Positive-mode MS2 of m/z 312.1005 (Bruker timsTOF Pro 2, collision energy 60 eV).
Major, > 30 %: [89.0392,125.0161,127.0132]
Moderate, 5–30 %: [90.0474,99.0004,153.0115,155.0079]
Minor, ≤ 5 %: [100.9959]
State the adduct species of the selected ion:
[M+H]+
Molecular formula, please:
C15H18ClNO4
Known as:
2-[(4-chloro-3-methylphenyl)formamido]-2-(oxan-4-yl)acetic acid
Putative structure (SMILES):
O=C(O)C(NC(=O)c1ccc(Cl)c(C)c1)C1CCOCC1
